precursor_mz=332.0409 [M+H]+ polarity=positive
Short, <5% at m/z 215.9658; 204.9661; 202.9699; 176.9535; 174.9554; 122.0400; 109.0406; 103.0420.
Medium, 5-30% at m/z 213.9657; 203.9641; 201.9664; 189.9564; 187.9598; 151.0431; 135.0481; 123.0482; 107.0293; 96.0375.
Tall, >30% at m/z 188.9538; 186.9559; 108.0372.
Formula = C12H15BrFN3O2
Smiles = O=C(N)C(NCC(=O)N(C)C)c1ccc(Br)cc1F
Instrument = Bruker timsTOF Pro 2
Collision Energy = 60 eV
Ccs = 166.5
